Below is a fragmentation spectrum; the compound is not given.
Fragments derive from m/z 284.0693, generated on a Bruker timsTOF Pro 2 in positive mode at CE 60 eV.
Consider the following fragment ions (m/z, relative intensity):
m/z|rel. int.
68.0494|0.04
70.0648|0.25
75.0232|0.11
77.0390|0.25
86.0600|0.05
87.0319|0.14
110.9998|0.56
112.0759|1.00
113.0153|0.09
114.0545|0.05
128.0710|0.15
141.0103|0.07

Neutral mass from [M+H]+: 284.0693 - 1.0073 = 283.0620 Da.
Of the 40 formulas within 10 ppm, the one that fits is C13H14ClNO4 (+3.1 ppm, RDBE 7).
Given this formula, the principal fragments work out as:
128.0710 C6H10NO2+, loss of C7H5ClO2
112.0759 C6H10NO+, loss of C7H5ClO3
110.9998 C6H4Cl+, loss of C7H11NO4
77.0390 C6H5+, loss of C7H10ClNO4; phenyl
70.0648 C4H8N+, loss of C9H7ClO4; pyrrolinium (proline/pyrrolidine immonium)
Assigned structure O=C(O)C1CCN(C(=O)COc2ccccc2Cl)C1; molecular formula C13H14ClNO4.
